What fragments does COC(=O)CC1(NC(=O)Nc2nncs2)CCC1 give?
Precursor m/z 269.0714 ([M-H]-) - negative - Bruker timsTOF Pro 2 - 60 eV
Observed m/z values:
Product m/z	height
66.0113	3
72.9868	17
84.0198	19
99.9980	100
